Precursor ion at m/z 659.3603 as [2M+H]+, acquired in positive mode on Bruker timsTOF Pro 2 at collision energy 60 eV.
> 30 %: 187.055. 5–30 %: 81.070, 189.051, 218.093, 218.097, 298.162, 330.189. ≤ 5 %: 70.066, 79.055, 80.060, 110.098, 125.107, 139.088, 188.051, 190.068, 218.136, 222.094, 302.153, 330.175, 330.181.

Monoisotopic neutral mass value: 329.1773. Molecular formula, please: C15H27N3O3S. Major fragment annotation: 110.098 C7H12N+; 81.070 C6H9+; 79.055 C6H7+. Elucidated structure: CCn1nc(C)c(S(=O)(=O)N(C)C2CCC(OC)CC2)c1C. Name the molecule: 1-ethyl-N-(4-methoxycyclohexyl)-N,3,5-trimethyl-1H-pyrazole-4-sulfonamide.
